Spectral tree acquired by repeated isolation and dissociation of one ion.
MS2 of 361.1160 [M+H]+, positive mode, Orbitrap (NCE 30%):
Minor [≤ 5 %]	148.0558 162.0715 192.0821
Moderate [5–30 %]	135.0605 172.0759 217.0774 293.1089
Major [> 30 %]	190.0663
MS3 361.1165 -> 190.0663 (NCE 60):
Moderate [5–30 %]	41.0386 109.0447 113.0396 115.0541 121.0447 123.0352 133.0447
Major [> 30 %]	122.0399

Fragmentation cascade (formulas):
C19H16F3N2O2+ -(C8H7F2NO)-> C11H9FNO+
FORMULA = C19H15F3N2O2
SMILES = O=C(NCCc1coc(-c2ccc(F)cc2)n1)C(F)(F)c1ccccc1
